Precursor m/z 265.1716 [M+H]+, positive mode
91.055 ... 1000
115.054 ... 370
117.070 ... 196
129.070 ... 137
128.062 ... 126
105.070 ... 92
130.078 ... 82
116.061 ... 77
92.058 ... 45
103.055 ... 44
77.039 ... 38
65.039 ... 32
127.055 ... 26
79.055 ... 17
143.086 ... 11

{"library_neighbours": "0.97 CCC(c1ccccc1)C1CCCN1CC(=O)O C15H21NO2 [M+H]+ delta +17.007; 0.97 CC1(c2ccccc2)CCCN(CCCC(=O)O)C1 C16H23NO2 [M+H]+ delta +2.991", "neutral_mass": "264.1638", "formula": "C15H21FN2O", "precursor_ion": "C15H22FN2O+", "smiles": "O=C(NCCCF)N1CCC(Cc2ccccc2)C1", "instrument": "Bruker timsTOF Pro 2", "collision_energy": "60 eV", "ccs": "162.2"}
